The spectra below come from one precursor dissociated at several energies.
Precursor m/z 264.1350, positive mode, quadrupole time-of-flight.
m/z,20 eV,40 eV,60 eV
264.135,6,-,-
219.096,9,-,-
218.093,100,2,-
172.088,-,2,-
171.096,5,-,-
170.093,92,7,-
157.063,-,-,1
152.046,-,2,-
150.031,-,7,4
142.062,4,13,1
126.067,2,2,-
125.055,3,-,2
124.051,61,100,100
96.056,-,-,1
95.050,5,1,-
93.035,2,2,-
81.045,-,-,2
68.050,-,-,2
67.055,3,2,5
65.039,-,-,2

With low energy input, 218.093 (C11H12N3O2+) is the prominent product ion; with high energy input, 124.051 (C5H6N3O+) is.
{"adduct": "[M+H]+", "fragments": "218.093 C11H12N3O2+; 170.093 C7H12N3O2+; 142.062 C5H8N3O2+; 124.051 C5H6N3O+", "formula": "C13H17N3O3", "smiles": "O=C(Nc1nn(C)cc1C(=O)OCC)C1CC=CC1"}
